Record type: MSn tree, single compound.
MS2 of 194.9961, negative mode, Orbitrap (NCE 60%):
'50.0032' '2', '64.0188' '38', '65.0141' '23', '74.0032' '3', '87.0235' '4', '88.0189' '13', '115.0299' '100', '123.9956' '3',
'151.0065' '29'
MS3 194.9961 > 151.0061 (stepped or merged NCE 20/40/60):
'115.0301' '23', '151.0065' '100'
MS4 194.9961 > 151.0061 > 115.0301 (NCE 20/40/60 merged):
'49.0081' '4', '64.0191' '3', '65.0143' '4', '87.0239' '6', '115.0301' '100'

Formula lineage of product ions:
C8H4ClN2O2- -(CO2)-> C7H4ClN2- -(ClH)-> C7H3N2-
By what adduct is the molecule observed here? [M-H]-. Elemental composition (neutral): C8H5ClN2O2. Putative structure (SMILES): c1cc(Cl)cc2c(C(=O)O)n[nH]c12.
